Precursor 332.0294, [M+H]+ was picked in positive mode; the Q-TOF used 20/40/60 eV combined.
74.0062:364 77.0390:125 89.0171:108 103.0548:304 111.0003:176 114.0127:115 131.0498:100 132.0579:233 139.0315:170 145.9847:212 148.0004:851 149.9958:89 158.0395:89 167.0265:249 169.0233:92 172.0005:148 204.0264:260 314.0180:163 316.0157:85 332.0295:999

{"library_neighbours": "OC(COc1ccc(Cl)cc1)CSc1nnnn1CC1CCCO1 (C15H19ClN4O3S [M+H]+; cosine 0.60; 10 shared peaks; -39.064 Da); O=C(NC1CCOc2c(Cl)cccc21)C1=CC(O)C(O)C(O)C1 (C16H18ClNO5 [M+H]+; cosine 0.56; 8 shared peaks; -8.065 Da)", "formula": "C12H14ClN3O2S2", "diagnostic_ions": "77.0390 = phenyl", "smiles": "CNc1nnc(SCC(O)COc2ccc(Cl)cc2)s1"}
